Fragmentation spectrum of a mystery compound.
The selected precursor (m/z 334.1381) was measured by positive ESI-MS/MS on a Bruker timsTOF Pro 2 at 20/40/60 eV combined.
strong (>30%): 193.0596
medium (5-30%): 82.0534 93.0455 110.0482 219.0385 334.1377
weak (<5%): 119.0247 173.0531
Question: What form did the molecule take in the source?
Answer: [M+H]+
Question: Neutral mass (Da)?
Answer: 333.1300
Question: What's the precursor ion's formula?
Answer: C14H19F3N3O3+
Question: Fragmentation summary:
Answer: 219.0385 C8H6F3N2O2+, 82.0534 C4H6N2+
Question: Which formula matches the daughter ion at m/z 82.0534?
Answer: C4H6N2+
Question: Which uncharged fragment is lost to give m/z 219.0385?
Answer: C6H13NO
Question: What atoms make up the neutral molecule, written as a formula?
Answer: C14H18F3N3O3
Question: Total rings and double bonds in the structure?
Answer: 6
Question: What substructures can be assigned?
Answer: urea, pyridine, trifluoromethyl
Question: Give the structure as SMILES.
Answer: CC1(NC(=O)Nc2ccnc(OCC(F)(F)F)c2)CCOCC1
